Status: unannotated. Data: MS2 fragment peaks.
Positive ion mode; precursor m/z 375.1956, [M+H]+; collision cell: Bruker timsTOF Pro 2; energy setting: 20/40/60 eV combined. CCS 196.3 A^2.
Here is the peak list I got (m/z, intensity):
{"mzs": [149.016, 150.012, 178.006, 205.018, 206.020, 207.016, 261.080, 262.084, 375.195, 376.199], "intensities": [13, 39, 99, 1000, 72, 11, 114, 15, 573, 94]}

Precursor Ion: C20H28ClN4O+
Formula: C20H27ClN4O
Groups: amide, secondary amine, benzene ring, piperidine, pyrazole, aryl chloride
Smiles: CC(C)(C)n1cc(C(=O)NCC2CCCNC2)c(-c2ccccc2Cl)n1
